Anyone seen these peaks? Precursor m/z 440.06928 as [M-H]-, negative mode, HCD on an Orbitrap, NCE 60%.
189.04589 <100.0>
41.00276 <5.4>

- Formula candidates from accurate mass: C24H12FN3O5 (+1.0 ppm), C19H15F4N3O3S (-1.1 ppm), C13H18Cl2F5N5O2 (+1.8 ppm), C12H15F4N9OS2 (-2.6 ppm), C13H14F3N5O9 (+5.0 ppm); 144 CHNOPSFCl formulas within 5 ppm
- What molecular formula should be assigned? C19H15F4N3O3S
- Structure, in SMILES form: O=S(=O)(NCCOc1ccc(-c2ccc(F)cc2)nn1)c1ccccc1C(F)(F)F
